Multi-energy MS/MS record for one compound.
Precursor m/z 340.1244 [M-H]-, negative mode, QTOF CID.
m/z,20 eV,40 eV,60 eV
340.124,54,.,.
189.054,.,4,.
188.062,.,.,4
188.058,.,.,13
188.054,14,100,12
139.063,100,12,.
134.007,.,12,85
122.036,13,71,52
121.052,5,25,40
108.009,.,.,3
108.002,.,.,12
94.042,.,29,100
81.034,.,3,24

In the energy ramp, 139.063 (C5H7N4O-) starts as the base peak and 94.042 (C4H4N3-) ends as it.
FRAGMENTS	188.054 C11H10NS-; 139.063 C5H7N4O-; 134.007 C7H4NS-; 122.036 C5H4N3O-; 121.052 C5H5N4-; 94.042 C4H4N3-; 81.034 C5H5O-
FORMULA	C17H19N5OS
SMILES	O=C(CCc1nnc[nH]1)N1CCCC(c2nc3ccccc3s2)C1
